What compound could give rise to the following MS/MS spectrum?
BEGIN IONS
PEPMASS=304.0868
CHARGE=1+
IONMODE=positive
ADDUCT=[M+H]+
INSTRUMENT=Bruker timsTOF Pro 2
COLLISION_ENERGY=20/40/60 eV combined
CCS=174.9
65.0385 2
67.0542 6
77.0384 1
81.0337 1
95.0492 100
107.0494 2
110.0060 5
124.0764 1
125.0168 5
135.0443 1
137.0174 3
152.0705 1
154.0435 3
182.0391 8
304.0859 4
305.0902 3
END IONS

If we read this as [M+H]+, the neutral should be 304.0868 - 1.0073 = 303.0795 Da.
Elemental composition C13H13N5O2S (+1.7 ppm, RDBE 10), picked from 50 formulas within 10 ppm.
Fragment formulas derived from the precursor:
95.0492 C6H7O+, loss of C7H7N5OS
67.0542 C5H7+, loss of C8H7N5O2S
Pretty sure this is c1csc(-c2nnn(CC(=O)NC(C)c3ccco3)n2)c1 - formula checks out as C13H13N5O2S.
